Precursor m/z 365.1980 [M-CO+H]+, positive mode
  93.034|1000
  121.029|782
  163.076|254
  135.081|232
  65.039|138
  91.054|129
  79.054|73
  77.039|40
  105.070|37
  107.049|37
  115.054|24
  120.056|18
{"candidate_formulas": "C19H33FO3S2 (+0.3 ppm), C14H26ClFN8O2 (+1.3 ppm), C22H24N4O3 (+2.0 ppm), C19H34ClO4P (-6.8 ppm), C14H31F2N2O6P (-8.0 ppm); 92 CHNOPSFCl formulas within 10 ppm", "formula": "C22H24N4O3", "fragments": "107.049 C7H7O+, 105.070 C8H9+, 93.034 C6H5O+, 91.054 C7H7+, 79.054 C6H7+, 77.039 C6H5+, 65.039 C5H5+", "diagnostic_ions": "91.054 = benzyl/tropylium, 77.039 = phenyl", "groups": "amide, lactam, methoxy, benzene ring, imidazole", "smiles": "O=C1CCN(C(=O)c2ccc3c(c2)ncn3Cc2ccccc2OC)CCN1C", "instrument": "Bruker timsTOF Pro 2", "collision_energy": "60 eV", "ccs": "193.8"}
